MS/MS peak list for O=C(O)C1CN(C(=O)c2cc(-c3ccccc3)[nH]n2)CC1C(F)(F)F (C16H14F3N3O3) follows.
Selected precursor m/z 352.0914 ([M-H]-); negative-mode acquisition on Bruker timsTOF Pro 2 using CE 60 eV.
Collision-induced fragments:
strong (>30%): 168.056 [C10H6N3-] / 143.061 [C9H7N2-]
medium (5-30%): 246.068 [C15H8N3O-] / 193.077 / 170.035 [C9H4N3O-] / 145.041 / 140.050 / 117.046 / 115.055
weak (<5%): 198.066 [C11H8N3O-] / 141.034
CCS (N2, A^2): 176.7
